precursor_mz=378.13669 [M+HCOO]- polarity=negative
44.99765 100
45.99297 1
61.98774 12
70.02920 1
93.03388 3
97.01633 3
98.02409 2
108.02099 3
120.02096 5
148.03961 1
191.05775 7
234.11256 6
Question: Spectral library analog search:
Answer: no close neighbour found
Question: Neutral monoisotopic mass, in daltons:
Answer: 333.1399
Question: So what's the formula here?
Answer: C18H23NO3S
Question: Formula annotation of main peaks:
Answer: 234.11256 C13H16NO3-; 191.05775 C10H9NO3-; 120.02096 C7H4O2-
Question: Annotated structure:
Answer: CC(C)Oc1ccc(C(=O)NCC(C)(O)Cc2ccsc2)cc1
Question: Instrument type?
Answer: Orbitrap ID-X
Question: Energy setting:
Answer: NCE 60%
